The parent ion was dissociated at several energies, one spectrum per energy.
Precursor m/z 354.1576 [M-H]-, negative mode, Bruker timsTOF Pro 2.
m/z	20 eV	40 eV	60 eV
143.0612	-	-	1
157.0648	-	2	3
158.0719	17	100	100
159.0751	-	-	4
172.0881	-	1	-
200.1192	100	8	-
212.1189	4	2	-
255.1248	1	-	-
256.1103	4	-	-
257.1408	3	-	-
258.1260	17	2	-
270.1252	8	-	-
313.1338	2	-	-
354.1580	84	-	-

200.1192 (C12H14N3-) is most intense at low collision energy but is overtaken by 158.0719 (C9H8N3-) at high collision energy.
What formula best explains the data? C18H21N5O3
What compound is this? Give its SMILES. Cc1noc(COCC(=O)Nc2cc(-c3ccccc3)nn2C(C)C)n1
